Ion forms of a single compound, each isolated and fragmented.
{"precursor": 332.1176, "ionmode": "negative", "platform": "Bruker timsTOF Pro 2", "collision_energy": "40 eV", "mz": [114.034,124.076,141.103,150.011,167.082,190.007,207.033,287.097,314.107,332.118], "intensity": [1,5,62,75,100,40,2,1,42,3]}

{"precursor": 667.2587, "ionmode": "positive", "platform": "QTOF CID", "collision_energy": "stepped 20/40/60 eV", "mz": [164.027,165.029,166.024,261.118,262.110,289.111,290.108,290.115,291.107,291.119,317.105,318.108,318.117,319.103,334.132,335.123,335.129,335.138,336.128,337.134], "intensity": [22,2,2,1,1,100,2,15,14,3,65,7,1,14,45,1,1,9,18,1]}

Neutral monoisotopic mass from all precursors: 333.1249 from 332.1176 as [M-H]-; 333.1257 from 667.2587 as [2M+H]+.
Formula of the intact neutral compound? C17H20ClN3O2. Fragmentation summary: from the [M-H]- precursor, 314.107 C17H17ClN3O-, 190.007 C10H5ClNO-, 167.082 C8H11N2O2-, 150.011 C8H5ClN-, 141.103 C7H13N2O-. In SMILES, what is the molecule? NC(=O)C1(NC(=O)Cn2ccc3ccc(Cl)cc32)CCCCC1.
